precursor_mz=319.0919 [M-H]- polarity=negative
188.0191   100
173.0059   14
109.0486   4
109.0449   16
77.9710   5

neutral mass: 320.0995
formula: C16H17FN2O2S
fragments: 188.0191 C7H7FNO2S-
smiles: Cc1cc(S(=O)(=O)NC2CCc3ncccc3C2)ccc1F
instrument: Bruker timsTOF Pro 2
collision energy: 40 eV
ccs: 186.1
